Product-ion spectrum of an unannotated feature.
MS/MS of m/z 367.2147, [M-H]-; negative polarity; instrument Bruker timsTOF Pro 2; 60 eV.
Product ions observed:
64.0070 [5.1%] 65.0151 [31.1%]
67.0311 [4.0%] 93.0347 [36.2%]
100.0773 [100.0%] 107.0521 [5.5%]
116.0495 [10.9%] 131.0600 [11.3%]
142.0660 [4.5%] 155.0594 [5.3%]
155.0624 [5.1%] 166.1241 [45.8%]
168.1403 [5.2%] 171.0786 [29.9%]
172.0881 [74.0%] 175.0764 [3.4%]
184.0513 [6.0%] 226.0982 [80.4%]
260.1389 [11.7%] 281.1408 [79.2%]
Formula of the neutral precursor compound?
C21H28N4O2
Please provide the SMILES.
Cc1ccccc1-n1nccc1NC(=O)C1CCN(C(=O)C(C)(C)C)CC1
